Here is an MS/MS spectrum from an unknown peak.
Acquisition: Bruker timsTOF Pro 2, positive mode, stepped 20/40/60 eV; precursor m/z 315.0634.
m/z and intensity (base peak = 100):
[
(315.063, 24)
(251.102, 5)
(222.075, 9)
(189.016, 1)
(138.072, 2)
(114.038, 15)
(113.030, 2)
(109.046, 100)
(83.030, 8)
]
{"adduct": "[M+H]+", "formula": "C13H15FN2O2S2", "smiles": "Cc1cnc(CCNS(=O)(=O)Cc2ccccc2F)s1"}
